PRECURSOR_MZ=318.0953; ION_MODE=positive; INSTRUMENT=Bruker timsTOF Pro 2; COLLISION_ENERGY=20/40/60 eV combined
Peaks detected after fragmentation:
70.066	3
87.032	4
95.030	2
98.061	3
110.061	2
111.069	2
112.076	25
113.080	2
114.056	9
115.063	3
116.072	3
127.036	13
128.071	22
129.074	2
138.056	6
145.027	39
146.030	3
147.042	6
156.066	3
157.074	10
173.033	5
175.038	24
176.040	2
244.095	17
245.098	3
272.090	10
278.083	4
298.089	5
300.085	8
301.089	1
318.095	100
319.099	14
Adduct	[M+H]+
Neutral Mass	317.0875
Formula	C14H14F3NO4
Rdbe	7
Groups	carboxylic acid; amide; benzene ring; pyrrolidine; trifluoromethyl
Smiles	O=C(O)C1CCN(C(=O)COc2cccc(C(F)(F)F)c2)C1
